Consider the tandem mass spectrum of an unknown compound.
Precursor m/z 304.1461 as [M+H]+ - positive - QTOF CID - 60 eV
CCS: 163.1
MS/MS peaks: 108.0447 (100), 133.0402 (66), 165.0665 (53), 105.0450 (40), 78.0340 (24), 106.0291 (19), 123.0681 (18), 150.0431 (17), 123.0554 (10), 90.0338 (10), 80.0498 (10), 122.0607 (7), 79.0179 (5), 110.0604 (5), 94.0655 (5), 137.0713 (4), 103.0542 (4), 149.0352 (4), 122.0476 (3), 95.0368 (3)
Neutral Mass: 303.1383
Formula: C16H18FN3O2
Rdbe: 9
Groups: methoxy, urea, benzene ring, pyridine, aryl fluoride
Smiles: COc1ccc(CNC(=O)NCCc2cccc(F)c2)cn1
Name: 1-[2-(3-fluorophenyl)ethyl]-3-[(6-methoxypyridin-3-yl)methyl]urea
